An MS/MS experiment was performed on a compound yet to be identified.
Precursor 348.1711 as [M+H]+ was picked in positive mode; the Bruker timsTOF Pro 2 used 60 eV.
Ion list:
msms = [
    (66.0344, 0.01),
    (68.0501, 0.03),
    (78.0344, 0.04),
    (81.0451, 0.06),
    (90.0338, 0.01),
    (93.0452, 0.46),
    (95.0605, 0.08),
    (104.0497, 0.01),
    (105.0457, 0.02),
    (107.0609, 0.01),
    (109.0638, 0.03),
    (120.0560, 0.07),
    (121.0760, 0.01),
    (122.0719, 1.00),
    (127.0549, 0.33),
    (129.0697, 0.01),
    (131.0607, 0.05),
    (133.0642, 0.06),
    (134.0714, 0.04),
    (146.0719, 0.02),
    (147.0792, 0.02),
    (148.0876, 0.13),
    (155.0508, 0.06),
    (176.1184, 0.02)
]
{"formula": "C21H21N3O2", "name": "N-[2-(4-hydroxypiperidin-1-yl)pyridin-3-yl]naphthalene-2-carboxamide", "smiles": "O=C(Nc1cccnc1N1CCC(O)CC1)c1ccc2ccccc2c1"}
